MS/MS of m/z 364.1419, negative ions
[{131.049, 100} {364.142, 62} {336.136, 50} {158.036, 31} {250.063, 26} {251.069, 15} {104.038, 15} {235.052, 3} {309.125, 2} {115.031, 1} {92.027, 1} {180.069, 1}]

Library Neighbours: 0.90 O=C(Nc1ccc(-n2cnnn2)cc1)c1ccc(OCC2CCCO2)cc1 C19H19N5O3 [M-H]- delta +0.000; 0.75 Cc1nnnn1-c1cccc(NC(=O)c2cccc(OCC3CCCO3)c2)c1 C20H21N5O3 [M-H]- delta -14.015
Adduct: [M-H]-
Formula: C19H19N5O3
Fragments: 131.049 C9H7O-
Smiles: O=C(Nc1cccc(-n2cnnn2)c1)c1ccc(OCC2CCCO2)cc1
Name: 4-[(oxolan-2-yl)methoxy]-N-[3-(1H-1,2,3,4-tetrazol-1-yl)phenyl]benzamide
Instrument: Bruker timsTOF Pro 2
Collision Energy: 20/40/60 eV combined
Ccs: 199.3
